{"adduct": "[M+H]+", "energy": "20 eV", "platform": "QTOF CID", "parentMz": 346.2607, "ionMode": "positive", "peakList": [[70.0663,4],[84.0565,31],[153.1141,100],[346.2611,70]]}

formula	C19H31N5O
groups	urea, pyrrolidine
smiles	Cn1cnnc1C1CCCN1C(=O)NC1CCC2(CCCCC2)CC1
